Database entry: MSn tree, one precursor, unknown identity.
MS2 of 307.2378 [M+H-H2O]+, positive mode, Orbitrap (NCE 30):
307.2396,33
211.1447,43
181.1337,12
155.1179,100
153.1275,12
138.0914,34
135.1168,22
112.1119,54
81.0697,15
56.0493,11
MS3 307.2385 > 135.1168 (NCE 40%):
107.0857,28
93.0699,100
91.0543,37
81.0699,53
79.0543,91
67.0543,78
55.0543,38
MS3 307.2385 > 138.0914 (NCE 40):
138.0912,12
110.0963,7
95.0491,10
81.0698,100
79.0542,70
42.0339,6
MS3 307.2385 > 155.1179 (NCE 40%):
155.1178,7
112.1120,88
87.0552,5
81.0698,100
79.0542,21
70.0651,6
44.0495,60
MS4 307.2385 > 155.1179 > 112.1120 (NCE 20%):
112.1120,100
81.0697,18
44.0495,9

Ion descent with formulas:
C18H31N2O2+ -(C8H16N2O2)-> C10H15+
C18H31N2O2+ -(C10H19NO)-> C8H12NO+
C18H31N2O2+ -(C10H16O)-> C8H15N2O+ -(CHNO)-> C7H14N+
Empirical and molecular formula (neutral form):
C18H32N2O3
Compound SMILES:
C(=O)(NC1CCOC2(CCCCC2)C1)N(C)CC1(O)CCCC1
